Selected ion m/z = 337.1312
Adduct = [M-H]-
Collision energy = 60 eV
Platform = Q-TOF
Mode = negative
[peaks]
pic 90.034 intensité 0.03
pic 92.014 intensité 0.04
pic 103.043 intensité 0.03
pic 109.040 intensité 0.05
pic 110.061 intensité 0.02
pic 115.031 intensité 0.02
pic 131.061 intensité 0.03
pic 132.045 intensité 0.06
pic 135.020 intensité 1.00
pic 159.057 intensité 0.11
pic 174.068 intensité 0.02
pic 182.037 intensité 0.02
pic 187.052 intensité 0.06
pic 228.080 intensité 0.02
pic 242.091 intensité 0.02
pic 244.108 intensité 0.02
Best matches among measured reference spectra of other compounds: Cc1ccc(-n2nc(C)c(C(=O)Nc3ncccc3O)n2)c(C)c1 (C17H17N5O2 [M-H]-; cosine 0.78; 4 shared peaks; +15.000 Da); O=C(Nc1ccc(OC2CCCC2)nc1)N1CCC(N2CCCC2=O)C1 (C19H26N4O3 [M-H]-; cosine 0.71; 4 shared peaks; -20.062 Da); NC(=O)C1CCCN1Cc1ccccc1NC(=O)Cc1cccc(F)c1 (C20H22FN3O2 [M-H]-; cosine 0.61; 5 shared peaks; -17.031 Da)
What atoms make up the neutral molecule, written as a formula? C18H18N4O3
Translate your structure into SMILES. CC(C)c1noc2nc(C3CC3)cc(C(=O)Nc3ncccc3O)c12
Compound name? 6-cyclopropyl-N-(3-hydroxypyridin-2-yl)-3-(propan-2-yl)-[1,2]oxazolo[5,4-b]pyridine-4-carboxamide
